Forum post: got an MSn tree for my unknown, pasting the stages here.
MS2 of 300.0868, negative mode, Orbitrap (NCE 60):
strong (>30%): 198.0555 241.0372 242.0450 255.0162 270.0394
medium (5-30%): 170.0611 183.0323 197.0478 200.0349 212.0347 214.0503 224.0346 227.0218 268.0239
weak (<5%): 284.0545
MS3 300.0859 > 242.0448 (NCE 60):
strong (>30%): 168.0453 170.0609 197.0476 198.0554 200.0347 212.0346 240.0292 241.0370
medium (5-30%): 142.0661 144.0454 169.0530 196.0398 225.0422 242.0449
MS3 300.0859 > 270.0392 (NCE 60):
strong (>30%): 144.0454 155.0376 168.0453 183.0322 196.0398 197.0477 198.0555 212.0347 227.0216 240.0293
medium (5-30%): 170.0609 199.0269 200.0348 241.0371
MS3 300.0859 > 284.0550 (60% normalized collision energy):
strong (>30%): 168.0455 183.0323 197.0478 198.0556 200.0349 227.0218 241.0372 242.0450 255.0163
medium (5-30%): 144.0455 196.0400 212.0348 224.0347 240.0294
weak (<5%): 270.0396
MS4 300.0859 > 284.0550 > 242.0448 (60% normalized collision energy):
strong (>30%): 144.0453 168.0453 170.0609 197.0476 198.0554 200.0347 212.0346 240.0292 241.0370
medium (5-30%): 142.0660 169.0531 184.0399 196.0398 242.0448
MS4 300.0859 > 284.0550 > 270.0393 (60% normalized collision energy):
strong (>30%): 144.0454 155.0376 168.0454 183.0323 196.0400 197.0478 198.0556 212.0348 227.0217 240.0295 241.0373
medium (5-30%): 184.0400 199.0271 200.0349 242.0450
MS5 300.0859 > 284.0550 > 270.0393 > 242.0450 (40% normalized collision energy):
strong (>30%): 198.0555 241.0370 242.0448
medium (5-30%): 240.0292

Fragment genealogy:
C16H14NO5- -(C3H6O)-> C13H8NO4-
C16H14NO5- -(C2H6)-> C14H8NO5-
C16H14NO5- -(CH4)-> C15H10NO5- -(C2H2O)-> C13H8NO4-
C16H14NO5- -(CH4)-> C15H10NO5- -(CH2)-> C14H8NO5- -(CO)-> C13H8NO4-
1. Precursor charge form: [M-H]-
2. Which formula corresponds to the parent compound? C16H15NO5
3. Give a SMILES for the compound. COc1cc2c(c(O)c1OC)c(=O)c1cccc(O)c1n2C
4. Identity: 1,5-dihydroxy-2,3-dimethoxy-10-methyl-9-acridone
